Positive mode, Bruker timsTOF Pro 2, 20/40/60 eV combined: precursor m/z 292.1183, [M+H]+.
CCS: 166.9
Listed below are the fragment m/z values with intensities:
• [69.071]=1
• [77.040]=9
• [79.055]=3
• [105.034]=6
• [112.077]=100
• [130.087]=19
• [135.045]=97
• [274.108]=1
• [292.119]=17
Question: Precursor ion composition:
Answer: C15H18NO5+
Question: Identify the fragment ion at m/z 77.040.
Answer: C6H5+
Question: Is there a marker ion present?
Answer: 135.045 = methylenedioxybenzyl or methoxybenzoyl; 77.040 = phenyl
Question: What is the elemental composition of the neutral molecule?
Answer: C15H17NO5
Question: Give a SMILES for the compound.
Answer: O=C(Cc1ccc2c(c1)OCO2)NC1CCC(C(=O)O)C1
